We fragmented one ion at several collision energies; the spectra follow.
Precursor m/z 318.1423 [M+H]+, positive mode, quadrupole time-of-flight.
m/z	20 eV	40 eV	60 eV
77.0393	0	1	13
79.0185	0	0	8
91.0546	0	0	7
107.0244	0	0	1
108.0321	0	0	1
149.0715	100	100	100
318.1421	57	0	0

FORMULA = C17H17F2N3O
SMILES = c1(C(=O)N2CCc3c(F)ccc(F)c3C2)cc2n(n1)CCCC2
